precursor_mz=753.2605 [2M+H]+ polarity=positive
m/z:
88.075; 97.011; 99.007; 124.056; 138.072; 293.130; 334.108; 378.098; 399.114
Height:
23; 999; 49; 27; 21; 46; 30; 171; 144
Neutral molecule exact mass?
376.1257
Empirical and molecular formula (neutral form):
C19H21FN2O3S
Which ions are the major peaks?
97.011 C5H5S+
Which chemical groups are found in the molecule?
amide, lactam, methoxy, benzene ring, thiophene, aryl fluoride
Annotated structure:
c1csc(CN(CCOC)C(=O)C2CC(=O)N(c3ccccc3F)C2)c1
Identity:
1-(2-fluorophenyl)-N-(2-methoxyethyl)-5-oxo-N-[(thiophen-2-yl)methyl]pyrrolidine-3-carboxamide
Which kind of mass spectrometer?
Bruker timsTOF Pro 2
Collision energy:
60 eV
Collision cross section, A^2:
267.1
